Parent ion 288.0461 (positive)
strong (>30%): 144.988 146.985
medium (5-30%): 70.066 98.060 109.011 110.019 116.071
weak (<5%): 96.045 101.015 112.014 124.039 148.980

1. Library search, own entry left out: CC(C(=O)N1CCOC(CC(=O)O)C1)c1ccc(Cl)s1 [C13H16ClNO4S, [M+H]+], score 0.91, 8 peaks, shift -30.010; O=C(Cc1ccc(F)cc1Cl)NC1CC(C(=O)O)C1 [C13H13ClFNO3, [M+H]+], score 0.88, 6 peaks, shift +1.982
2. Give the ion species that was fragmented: [M+H]+
3. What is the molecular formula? C12H14ClNO3S
4. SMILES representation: CC(C(=O)N1CCC(C(=O)O)C1)c1ccc(Cl)s1
5. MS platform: Bruker timsTOF Pro 2
6. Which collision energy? 40 eV
7. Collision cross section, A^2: 160.7
